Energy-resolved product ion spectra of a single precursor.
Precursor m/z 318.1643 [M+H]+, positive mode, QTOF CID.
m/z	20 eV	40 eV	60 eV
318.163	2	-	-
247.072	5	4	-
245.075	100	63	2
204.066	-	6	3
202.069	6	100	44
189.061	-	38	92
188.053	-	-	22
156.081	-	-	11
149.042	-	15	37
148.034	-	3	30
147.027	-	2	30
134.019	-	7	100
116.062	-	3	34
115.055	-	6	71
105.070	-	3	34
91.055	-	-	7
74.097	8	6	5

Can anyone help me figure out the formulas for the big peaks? 245.075 C13H13N2OS+, 202.069 C12H12NS+, 189.061 C11H11NS+, 188.053 C11H10NS+. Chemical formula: C17H23N3OS. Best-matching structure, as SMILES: CCN(CC)C(=O)NCCc1nc(-c2ccccc2)c(C)s1.
